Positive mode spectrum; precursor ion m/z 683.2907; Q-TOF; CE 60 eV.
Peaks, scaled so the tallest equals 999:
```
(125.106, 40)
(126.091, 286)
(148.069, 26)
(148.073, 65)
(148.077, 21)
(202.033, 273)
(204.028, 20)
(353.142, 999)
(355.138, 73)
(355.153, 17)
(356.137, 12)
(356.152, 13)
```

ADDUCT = [2M+Na]+
NEUTRAL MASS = 330.1514
FORMULA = C17H22N4OS
NAME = 1-(3-{[4-methyl-5-(4-methylphenyl)-4H-1,2,4-triazol-3-yl]sulfanyl}propyl)pyrrolidin-2-one
SMILES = Cc1ccc(-c2nnc(SCCCN3CCCC3=O)n2C)cc1
